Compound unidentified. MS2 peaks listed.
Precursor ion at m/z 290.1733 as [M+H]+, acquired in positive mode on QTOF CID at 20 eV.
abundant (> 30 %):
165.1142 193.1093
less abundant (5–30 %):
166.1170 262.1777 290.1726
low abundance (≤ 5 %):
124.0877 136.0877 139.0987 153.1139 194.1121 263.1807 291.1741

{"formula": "C13H19N7O", "smiles": "CCn1ncnc1CN1CCN(c2cnn(C)c2)C(=O)C1"}
